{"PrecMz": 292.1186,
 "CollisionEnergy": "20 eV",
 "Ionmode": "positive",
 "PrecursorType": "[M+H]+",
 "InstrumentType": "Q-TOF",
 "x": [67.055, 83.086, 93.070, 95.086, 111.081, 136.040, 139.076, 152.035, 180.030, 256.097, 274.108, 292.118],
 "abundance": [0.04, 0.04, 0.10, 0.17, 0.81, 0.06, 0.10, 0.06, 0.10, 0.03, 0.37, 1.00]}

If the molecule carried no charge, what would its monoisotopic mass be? 291.1107
Ion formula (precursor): C15H18NO5+
Note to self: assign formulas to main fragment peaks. 274.108 C15H16NO4+, 111.081 C7H11O+, 95.086 C7H11+
Formula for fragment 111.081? C7H11O+
Characteristic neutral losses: H2O (water) to 274.108
Predicted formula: C15H17NO5
Double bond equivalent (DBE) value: 8
functional_groups: carboxylic acid, amide, phenol, benzene ring
What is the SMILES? CC1(C(=O)Nc2ccc(O)c(C(=O)O)c2)CC2CCC1O2
